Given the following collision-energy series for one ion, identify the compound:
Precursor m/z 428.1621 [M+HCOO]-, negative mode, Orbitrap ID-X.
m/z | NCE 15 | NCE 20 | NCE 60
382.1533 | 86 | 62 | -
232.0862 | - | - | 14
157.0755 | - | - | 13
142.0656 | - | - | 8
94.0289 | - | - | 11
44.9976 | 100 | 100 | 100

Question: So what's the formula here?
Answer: C24H21N3O2
Question: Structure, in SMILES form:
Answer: Cc1cc(NC(=O)c2cccn(Cc3ccccc3C)c2=O)c2ccccc2n1
